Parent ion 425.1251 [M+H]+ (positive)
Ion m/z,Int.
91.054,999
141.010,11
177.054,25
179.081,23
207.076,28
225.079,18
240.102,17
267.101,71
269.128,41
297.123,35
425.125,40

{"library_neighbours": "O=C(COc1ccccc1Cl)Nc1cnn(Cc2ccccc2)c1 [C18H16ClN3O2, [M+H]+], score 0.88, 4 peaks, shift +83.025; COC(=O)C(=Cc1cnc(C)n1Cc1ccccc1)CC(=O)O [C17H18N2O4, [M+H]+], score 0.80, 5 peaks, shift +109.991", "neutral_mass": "424.1190", "candidate_formulas": "C22H21N2O5P (-2.3 ppm), C23H21ClN2O4 (-2.7 ppm), C11H26FN4O8PS (-3.5 ppm), C18H18F2N4O6 (-3.8 ppm), C13H24ClF3N4O4S (+4.6 ppm); 120 CHNOPSFCl formulas within 5 ppm", "formula": "C23H21ClN2O4", "fragments": "297.123 C17H17N2O3+, 269.128 C16H17N2O2+, 91.054 C7H7+", "smiles": "c1(C=NNC(=O)COc2ccc(Cl)cc2)cccc(OC)c1OCc1ccccc1", "instrument": "Orbitrap ID-X", "collision_energy": "NCE 30%"}
